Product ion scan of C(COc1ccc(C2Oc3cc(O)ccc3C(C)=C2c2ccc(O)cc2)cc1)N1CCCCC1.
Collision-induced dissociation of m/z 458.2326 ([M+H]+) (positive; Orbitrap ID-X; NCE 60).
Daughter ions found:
253.0862 7 C16H13O3+
112.1119 100 C7H14N+
98.0963 5 C6H12N+
85.0884 16 C5H11N+
84.0806 40 C5H10N+
70.0649 4 C4H8N+
69.0697 11 C5H9+
58.0650 5 C3H8N+
56.0493 8 C3H6N+
55.0541 6 C4H7+
44.0494 4 C2H6N+
